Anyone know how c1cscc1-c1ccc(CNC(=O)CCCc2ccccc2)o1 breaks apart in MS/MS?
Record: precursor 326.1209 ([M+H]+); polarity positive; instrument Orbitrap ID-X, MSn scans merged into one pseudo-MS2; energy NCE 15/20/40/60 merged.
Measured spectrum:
mz,intensity,formula
51.0229,10,C4H3+
65.0385,13,C5H5+
79.0178,6,C5H3O+
82.9949,3,C4H3S+
91.0541,40,C7H7+
110.9898,29,
134.0184,10,C8H6S+
135.0261,14,C8H7S+
163.0211,100,C9H7OS+
